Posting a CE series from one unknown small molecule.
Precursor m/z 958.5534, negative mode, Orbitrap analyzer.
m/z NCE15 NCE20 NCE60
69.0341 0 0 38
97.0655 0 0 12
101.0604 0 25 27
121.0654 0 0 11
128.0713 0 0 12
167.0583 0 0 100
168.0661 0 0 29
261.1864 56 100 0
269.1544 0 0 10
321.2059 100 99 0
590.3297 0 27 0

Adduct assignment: [M+HCOO]-
Molecular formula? C51H79NO13
Natural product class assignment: Polyketides; Macrolides
Name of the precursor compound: Rapamycin
Proposed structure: COC1CC2CCC(C)C(O)(O2)C(=O)C(=O)N2CCCCC2C(=O)OC(C(C)CC2CCC(O)C(OC)C2)CC(=O)C(C)C=C(C)C(O)C(OC)C(=O)C(C)CC(C)C=CC=CC=C1C
